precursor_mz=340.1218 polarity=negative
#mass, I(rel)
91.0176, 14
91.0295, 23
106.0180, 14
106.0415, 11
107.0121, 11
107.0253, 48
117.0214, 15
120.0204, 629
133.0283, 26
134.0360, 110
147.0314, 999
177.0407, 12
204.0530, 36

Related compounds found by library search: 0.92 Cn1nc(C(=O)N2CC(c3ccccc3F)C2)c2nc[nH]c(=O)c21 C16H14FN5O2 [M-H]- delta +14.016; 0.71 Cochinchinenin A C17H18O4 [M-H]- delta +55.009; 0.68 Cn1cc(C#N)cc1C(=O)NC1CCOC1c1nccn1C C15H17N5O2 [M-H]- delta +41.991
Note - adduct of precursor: [M-H]-
Which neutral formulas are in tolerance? C11H21ClF5N3O (-0.7 ppm), C17H16FN5O2 (+0.8 ppm), C13H22ClF2N3O3 (-7.9 ppm); 55 CHNOPSFCl formulas within 10 ppm
Suggest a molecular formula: C17H16FN5O2
Main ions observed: 204.0530 C8H6N5O2-, 147.0314 C6H3N4O-, 134.0360 C6H4N3O-, 120.0204 C5H2N3O-
Tentative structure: Cn1nc(C(=O)N2CC(C)(c3ccccc3F)C2)c2nc[nH]c(=O)c21
Instrument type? Bruker timsTOF Pro 2
Energy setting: 60 eV
Collision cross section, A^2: 185.6
